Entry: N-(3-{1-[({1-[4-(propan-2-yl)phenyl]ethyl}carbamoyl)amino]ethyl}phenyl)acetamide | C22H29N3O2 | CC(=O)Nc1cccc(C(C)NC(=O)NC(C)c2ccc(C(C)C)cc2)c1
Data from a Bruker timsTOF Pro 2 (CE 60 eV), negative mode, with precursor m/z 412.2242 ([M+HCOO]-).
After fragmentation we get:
Major [> 30 %]:
118.0661,135.0927,160.0778,177.1036
Moderate [5–30 %]:
118.0285,134.0615,161.0710
Minor [≤ 5 %]:
92.0519
Collision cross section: 200.8
